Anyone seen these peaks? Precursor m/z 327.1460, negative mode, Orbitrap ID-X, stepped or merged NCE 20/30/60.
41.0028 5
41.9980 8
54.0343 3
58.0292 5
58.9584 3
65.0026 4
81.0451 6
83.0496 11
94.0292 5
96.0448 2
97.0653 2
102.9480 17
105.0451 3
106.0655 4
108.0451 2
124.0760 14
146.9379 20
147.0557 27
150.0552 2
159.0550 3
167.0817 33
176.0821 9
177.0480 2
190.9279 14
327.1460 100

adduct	[M-H]-
formula	C17H20N4O3
precursor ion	C17H19N4O3-
diagnostic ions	41.9980 = cyanate
smiles	Cc1noc(C)c1CCC(=O)NCc1ccc(-c2ccnn2C)o1
